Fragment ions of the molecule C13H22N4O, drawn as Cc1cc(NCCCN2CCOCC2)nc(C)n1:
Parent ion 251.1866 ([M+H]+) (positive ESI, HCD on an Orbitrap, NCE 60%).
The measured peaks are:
s over 30%: 100.0754 [C5H10NO+]	136.0868 [C7H10N3+]
m 5 to 30%: 56.0493 [C3H6N+]	70.0648 [C4H8N+]	109.0758 [C6H9N2+]	128.1068 [C7H14NO+]	164.1183 [C9H14N3+]
w up to 5%: 54.0336 [C3H4N+]	72.0805 [C4H10N+]	107.0602 [C6H7N2+]
